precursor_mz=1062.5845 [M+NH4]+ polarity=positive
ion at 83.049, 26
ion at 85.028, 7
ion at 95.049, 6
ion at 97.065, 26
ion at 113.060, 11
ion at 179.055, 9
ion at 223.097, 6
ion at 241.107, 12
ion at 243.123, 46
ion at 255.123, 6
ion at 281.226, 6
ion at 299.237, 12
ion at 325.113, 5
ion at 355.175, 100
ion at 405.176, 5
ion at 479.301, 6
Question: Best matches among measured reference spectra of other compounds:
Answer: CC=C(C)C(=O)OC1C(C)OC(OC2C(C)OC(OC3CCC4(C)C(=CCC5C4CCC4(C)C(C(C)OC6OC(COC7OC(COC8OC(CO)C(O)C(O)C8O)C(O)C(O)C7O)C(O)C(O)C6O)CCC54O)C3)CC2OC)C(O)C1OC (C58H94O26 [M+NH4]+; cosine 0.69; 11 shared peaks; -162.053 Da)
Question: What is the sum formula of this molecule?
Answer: C52H84O21
Question: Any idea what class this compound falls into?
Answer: Steroidal glycosides
Question: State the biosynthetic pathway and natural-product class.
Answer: Terpenoids / Steroids / Pregnane steroids
Question: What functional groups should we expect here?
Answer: ester; alcohol; methoxy; glycoside; steroid-type tetracycle
Question: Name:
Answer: Hoodigoside O
Question: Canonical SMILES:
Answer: OC1C(OCC2OC(OC(C)C3CCC4(O)C5CC=C6CC(OC7CC(OC)C(OC8OC(C)C(OC(=O)C(C)=CC)C(OC)C8O)C(C)O7)CCC6(C)C5CCC34C)C(O)C(O)C2O)OC(CO)C(O)C1O
Question: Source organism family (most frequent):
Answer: Apocynaceae
Question: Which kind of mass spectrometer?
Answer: Orbitrap ID-X
Question: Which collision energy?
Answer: merged NCE 15/20/60
